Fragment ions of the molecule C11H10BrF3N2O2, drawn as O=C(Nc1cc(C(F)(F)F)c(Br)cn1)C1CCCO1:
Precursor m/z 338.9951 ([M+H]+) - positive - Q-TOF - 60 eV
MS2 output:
-----
    292.954 <149> = C9H5BrF3N2O+
    240.958 <719> = C6H5BrF3N2+
    223.932 <1000> = C6H2BrF3N+
    203.926 <491> = C6HBrF2N+
    186.040 <307> = C8H5F3N2+
    162.040 <915> = C6H5F3N2+
    135.030 <460>
    71.050 <765> = C4H7O+
-----
CCS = 160.3
